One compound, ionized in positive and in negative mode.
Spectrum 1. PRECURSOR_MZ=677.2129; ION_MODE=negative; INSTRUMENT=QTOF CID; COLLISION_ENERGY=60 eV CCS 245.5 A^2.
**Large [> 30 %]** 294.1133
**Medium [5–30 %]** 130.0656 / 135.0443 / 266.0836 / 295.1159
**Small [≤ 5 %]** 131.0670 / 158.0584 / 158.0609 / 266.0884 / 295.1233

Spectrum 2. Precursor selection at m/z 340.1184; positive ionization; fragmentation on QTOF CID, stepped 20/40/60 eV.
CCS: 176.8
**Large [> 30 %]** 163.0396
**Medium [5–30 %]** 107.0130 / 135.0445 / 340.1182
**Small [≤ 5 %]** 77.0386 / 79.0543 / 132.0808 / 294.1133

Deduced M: 339.1101 from 677.2129 as [2M-H]-; 339.1111 from 340.1184 as [M+H]+.
- Empirical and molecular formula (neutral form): C19H17NO5
- MS2 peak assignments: from the [M+H]+ precursor, 163.0396 C9H7O3+; 135.0445 C8H7O2+; 107.0130 C6H3O2+
- Can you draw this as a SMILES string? O=C(O)C1CN(C(=O)c2ccc3c(c2)OCCO3)Cc2ccccc21
